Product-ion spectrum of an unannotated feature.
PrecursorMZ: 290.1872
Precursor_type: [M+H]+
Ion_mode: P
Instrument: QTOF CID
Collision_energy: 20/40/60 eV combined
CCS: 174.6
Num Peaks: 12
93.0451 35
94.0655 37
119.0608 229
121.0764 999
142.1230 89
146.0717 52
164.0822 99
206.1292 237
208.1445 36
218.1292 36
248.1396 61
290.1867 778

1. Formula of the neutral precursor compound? C16H23N3O2
2. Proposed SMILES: CC(C)N(C(=O)c1ccnc(C2CC2)n1)C1CCOCC1
3. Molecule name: 2-cyclopropyl-N-(oxan-4-yl)-N-(propan-2-yl)pyrimidine-4-carboxamide
